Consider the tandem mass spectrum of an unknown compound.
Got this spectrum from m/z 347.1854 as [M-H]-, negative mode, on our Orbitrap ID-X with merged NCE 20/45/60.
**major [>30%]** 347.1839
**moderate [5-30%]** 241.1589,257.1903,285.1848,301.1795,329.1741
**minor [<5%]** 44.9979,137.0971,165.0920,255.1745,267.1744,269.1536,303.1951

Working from [M-H]-: M = 347.1854 + 1.0073 = 348.1927 Da.
Only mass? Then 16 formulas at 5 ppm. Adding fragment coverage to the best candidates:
C14H29N4O4P +0.1 ppm, 94%
C15H29ClN4O3 -0.4 ppm, 97%
C10H26F2N6O5 -1.7 ppm, 95%
C20H28O5 -2.9 ppm, 99%
C13H28N6O3S -4.8 ppm, 66%
Record: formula C20H28O5; mass accuracy -2.9 ppm; RDBE 7; chosen by fragment support.
Fragment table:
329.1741 C20H25O4-, loss of water (H2O)
303.1951 C19H27O3-, loss of carbon dioxide (CO2)
301.1795 C19H25O3-, loss of formic acid (or H2O + CO) (CH2O2)
285.1848 C19H25O2-, loss of CH2O3
257.1903 C18H25O-, loss of C2H2O4
241.1589 C17H21O-, loss of C3H6O4
165.0920 C10H13O2-, loss of C10H14O3
Compound: C1CCC(C)(C2CCC3CC2(C(=O)O)CC3=C)C2C(O)OC(=O)C12C; Formula: C20H28O5
